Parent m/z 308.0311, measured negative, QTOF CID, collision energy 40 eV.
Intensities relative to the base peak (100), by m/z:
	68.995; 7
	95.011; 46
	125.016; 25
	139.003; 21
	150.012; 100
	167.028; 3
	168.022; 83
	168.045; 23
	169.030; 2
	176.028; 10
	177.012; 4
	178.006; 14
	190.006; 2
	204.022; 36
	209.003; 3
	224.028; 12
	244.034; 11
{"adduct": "[M-H]-", "formula": "C12H11ClF3NO3", "groups": "carboxylic acid; amide; benzene ring; trifluoromethyl; aryl chloride", "smiles": "Cc1cc(Cl)ccc1C(=O)NC(CC(=O)O)C(F)(F)F"}
